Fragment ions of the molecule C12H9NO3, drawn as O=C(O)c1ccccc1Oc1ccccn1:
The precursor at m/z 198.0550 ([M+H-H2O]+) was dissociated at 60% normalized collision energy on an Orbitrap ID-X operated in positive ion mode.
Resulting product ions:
"m/z","I(rel)","annotation"
"115.054","1.00",""
"96.044","0.86","C5H6NO+"
"170.060","0.52","C11H8NO+"
"78.033","0.47","C5H4N+"
"142.065","0.27","C10H8N+"
"51.023","0.19",""
"86.003","0.11",""
"116.049","0.09",""
"198.055","0.05","C12H8NO2+"
"140.049","0.05","C10H6N+"
